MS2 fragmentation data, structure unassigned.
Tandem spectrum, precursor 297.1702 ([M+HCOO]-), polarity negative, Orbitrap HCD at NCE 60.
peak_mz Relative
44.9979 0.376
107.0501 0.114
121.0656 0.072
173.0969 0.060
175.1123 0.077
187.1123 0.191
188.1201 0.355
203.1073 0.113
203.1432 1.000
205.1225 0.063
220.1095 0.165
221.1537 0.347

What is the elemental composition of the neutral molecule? C15H24O3. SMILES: CC1(C)CC(O)CC2(C)C(CO)C(C)=CC(=O)C12. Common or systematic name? 2alpha,11-dihydroxy-6-oxodrim-7-ene.
